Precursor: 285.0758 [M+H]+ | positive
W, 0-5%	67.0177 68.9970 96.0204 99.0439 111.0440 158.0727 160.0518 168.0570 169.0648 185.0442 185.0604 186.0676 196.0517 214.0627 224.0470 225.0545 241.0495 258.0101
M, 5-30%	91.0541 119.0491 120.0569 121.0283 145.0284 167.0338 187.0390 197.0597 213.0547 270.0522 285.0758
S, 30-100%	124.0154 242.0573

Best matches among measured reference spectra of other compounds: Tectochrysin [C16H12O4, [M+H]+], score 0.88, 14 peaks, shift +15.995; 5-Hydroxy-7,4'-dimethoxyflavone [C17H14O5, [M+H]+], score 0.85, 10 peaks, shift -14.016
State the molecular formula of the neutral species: C16H12O5
From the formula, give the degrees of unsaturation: 11
Biosynthetic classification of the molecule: Shikimates and Phenylpropanoids; Flavonoids
Connectivity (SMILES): COc1cc(O)c2c(=O)cc(-c3ccc(O)cc3)oc2c1
Name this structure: Genkwanin
MS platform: Orbitrap ID-X
Energy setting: 60% (normalized)
